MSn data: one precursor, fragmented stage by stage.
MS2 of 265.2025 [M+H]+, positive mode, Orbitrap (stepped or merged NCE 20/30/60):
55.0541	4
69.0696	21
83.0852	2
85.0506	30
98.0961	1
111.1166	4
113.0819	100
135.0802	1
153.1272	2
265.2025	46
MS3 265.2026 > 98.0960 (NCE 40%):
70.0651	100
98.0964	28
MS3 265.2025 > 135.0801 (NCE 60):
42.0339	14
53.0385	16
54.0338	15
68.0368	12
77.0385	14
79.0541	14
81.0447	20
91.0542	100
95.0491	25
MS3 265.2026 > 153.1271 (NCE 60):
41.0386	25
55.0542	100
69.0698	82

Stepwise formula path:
C14H25N4O+ -(C8H13N3O)-> C6H12N+
C14H25N4O+ -(C5H14N4)-> C9H11O+
C14H25N4O+ -(C4H8N4)-> C10H17O+
FORMULA	C14H24N4O
SMILES	CCn1cnnc1NC(=O)CC1CCCCC1(C)C
